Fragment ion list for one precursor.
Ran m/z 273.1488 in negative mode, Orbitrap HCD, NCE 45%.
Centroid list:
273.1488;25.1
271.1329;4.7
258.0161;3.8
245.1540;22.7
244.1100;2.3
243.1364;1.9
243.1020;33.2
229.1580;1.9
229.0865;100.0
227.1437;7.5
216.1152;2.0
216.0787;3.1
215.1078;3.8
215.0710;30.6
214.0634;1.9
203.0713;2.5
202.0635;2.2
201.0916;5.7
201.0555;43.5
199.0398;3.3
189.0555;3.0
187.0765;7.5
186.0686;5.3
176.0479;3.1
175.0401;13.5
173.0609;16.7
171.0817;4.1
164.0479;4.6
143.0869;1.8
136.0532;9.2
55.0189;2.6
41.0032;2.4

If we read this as [M-H]-, the neutral should be 273.1488 + 1.0073 = 274.1561 Da.
Filtering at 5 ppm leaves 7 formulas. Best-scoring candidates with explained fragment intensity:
C12H23ClN4O +0.1 ppm, 87%
C11H23N4O2P +0.8 ppm, 71%
C7H20F2N6O3 -1.5 ppm, 91%
C15H24F2S -2.2 ppm, 72%
C17H22O3 -3.0 ppm, 97%
Fragment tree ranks C17H22O3 first (-3.0 ppm, RDBE 7).
What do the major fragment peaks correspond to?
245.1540 C16H21O2-, loss of carbon monoxide (CO)
243.1020 C15H15O3-, loss of C2H6
229.0865 C14H13O3-, loss of C3H8
215.0710 C13H11O3-, loss of C4H10
201.0555 C12H9O3-, loss of C5H12
175.0401 C10H7O3-, loss of C7H14
173.0609 C11H9O2-, loss of C6H12O
These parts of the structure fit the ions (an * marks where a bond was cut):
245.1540 *c1c(C=CC(C)=CC(C)CC)cc(O)c(C)c1O
243.1020 *C(C)C=C(C)C=Cc1cc(O)c(C)c(O)c1C=O
215.0710 *C=C(C)C=Cc1cc(O)c(C)c(O)c1C=O
175.0401 *C=Cc1cc(O)c(C)c(O)c1C=O
Name: 6-[(1E,3E,5S)-3,5-dimethylhepta-1,3-dienyl]-2,4-dihydroxy-3-methylbenzaldehyde; Formula: C17H22O3; SMILES: O=Cc1c(C=CC(C)=CC(C)CC)cc(O)c(C)c1O
Name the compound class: Organic oxygen compounds > Organooxygen compounds > Carbonyl compounds
